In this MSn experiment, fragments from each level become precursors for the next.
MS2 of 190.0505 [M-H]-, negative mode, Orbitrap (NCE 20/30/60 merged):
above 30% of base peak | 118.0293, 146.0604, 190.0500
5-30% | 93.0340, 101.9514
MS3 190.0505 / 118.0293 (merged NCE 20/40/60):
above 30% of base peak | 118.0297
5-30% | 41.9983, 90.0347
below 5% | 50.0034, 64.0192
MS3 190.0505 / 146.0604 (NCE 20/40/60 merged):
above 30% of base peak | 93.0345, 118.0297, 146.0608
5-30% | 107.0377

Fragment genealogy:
C10H8NO3-, minus C3H4O2 gives C7H4NO-
C10H8NO3-, minus CO2 gives C9H8NO-
Molecular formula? C10H9NO3
Tentative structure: O=C(O)CCc1nc2ccccc2o1
